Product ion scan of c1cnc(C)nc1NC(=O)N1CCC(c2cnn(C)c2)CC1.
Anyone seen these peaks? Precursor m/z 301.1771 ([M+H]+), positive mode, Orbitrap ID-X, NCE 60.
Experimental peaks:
mz,intensity
136.050,100
95.060,76
84.080,17
149.107,12
56.049,10
107.060,10
164.081,9
121.076,9
111.055,7
93.044,7
135.091,6
95.024,6
55.054,6
94.065,5
83.060,5
108.081,5
42.034,4
69.044,4
67.054,4
